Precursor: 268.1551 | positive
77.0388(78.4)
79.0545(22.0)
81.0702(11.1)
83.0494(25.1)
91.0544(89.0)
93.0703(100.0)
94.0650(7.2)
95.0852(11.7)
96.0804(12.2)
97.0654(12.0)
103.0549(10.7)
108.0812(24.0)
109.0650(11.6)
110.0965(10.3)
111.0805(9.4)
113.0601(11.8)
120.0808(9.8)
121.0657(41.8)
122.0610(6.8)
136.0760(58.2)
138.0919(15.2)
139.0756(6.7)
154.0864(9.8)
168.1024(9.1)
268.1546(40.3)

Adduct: [M+H]+
Neutral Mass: 267.1471
Candidate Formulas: C14H21NO4 (+2.9 ppm), C12H18FN5O (-6.4 ppm), C11H25NO4S (-9.8 ppm); 13 CHNOPSFCl formulas within 10 ppm
Formula: C14H21NO4
Fragments: 136.0760 C8H10NO+, 121.0657 C8H9O+, 93.0703 C7H9+, 91.0544 C7H7+, 77.0388 C6H5+
Name: 6-(3-ethyloxetane-3-carbonyl)-6-azaspiro[2.5]octane-1-carboxylic acid
Smiles: C1CC2(CCN1C(=O)C1(CC)COC1)CC2C(=O)O
Instrument: Bruker timsTOF Pro 2
Collision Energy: 40 eV
Ccs: 162.1
